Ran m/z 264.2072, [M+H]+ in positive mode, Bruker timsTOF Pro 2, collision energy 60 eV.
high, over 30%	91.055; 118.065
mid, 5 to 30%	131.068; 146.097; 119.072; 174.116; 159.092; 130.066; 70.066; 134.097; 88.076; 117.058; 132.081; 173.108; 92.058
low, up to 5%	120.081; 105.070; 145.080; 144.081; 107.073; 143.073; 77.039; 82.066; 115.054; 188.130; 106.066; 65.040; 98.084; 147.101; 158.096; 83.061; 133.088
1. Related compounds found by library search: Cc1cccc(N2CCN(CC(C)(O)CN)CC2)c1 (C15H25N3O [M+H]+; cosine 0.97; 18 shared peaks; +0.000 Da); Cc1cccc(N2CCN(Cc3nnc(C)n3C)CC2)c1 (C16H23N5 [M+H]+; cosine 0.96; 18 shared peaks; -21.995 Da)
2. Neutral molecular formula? C15H25N3O
3. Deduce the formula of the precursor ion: C15H26N3O+
4. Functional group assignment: alcohol, secondary amine, tertiary amine, aniline nitrogen, benzene ring, piperazine
5. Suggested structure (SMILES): CNCC(O)CN1CCN(c2cccc(C)c2)CC1
